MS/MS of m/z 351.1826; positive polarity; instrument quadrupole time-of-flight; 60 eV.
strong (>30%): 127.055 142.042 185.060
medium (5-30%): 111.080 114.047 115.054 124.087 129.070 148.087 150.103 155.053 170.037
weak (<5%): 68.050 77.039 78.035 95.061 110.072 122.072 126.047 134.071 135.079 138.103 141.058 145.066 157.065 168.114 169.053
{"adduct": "[M+H]+", "formula": "C20H22N4O2", "smiles": "CCc1nnc2n1CC(NC(=O)c1cc3ccccc3cc1OC)CC2"}
